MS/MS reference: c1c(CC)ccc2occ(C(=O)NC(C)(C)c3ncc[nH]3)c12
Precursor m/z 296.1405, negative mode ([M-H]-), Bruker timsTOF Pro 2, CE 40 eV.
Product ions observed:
107.062 (999, C6H7N2-), 130.043 (73), 145.067 (67, C10H9O-), 188.074 (77)
